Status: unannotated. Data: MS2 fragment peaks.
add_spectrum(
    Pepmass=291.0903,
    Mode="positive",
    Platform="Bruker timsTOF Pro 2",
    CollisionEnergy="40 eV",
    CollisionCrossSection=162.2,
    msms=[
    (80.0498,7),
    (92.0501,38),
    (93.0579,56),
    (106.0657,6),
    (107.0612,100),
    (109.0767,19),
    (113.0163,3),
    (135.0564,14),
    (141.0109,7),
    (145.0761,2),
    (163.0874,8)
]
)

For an [M+H]+ ion, the uncharged species has mass 291.0903 - 1.0073 = 290.0830 Da.
Mass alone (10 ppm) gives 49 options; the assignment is C15H15ClN2O2, error +2.8 ppm, RDBE 9.
Sub-formulas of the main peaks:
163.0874 C9H11N2O+, loss of C6H5ClO
141.0109 C7H6ClO+, loss of C8H10N2O
113.0163 C6H6Cl+, loss of C9H10N2O2
109.0767 C6H9N2+, loss of C9H7ClO2
107.0612 C6H7N2+, loss of C9H9ClO2
93.0579 C6H7N+, loss of C9H9ClNO2
92.0501 C6H6N+, loss of C9H10ClNO2
80.0498 C5H6N+, loss of C10H10ClNO2
Assign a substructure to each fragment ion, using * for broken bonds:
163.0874 *CCC(=O)NCc1cccnc1
141.0109 *COc1ccccc1Cl
113.0163 *c1ccccc1Cl
109.0767 *NCc1cccnc1
Annotation: O=C(CCOc1ccccc1Cl)NCc1cccnc1, C15H15ClN2O2
